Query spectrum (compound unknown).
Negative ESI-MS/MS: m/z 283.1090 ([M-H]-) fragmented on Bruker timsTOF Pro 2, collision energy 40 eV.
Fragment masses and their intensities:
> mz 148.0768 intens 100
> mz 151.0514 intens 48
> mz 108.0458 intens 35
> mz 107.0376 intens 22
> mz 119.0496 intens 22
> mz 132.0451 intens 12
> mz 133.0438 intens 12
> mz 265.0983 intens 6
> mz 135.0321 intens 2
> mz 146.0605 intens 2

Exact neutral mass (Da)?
284.1161
m/z 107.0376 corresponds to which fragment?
C6H5NO-
State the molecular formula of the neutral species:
C16H16N2O3
Which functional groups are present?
amide; phenol; benzene ring; pyridine
Proposed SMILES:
Cc1cc(=O)c(C(=O)N2CCc3ccc(O)cc3C2)c[nH]1
Identity:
5-(7-hydroxy-1,2,3,4-tetrahydroisoquinoline-2-carbonyl)-2-methyl-1,4-dihydropyridin-4-one
